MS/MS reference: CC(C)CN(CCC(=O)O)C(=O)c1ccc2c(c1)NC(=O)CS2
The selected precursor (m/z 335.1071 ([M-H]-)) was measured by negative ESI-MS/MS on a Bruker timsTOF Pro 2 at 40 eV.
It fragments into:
strong (>30%): 164.0172 [C8H6NOS-]
medium (5-30%): 263.0873 [C13H15N2O2S-] 165.0138 122.0066 [C6H4NS-]
Collision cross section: 187.4
